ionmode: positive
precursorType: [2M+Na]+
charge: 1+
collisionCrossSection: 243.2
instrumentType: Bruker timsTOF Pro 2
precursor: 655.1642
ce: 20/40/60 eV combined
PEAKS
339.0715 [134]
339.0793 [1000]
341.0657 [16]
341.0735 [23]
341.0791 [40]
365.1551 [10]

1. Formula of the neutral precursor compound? C16H16N2O3S
2. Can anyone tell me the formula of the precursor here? C32H32N4NaO6S2+
3. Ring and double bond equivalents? 10
